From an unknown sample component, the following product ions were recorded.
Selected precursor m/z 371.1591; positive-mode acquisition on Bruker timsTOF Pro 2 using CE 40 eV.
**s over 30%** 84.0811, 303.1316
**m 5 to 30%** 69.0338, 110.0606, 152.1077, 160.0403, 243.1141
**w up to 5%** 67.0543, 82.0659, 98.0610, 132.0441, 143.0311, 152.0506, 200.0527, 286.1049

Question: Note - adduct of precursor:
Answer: [M+H]+
Question: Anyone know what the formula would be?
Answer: C18H21F3N2O3
Question: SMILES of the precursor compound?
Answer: c1ccc(C(F)(F)F)c(OCC(=O)NC2CCN(C(=O)C3CC3)CC2)c1
